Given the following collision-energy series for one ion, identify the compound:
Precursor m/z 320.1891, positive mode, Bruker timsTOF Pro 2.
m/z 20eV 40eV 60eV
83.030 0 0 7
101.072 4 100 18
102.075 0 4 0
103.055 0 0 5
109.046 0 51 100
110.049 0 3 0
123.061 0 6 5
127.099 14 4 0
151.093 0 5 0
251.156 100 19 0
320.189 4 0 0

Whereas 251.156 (C14H20FN2O+) is the most intense fragment under gentle conditions, 109.046 (C7H6F+) prevails under harsh ones.
What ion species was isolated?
[M+H]+
Major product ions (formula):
251.156 C14H20FN2O+, 127.099 C5H11N4+, 109.046 C7H6F+, 101.072 C4H9N2O+
Best-fit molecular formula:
C16H22FN5O
In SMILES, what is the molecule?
CC(Cn1cncn1)NC(=O)NCC(C)(C)c1ccc(F)cc1
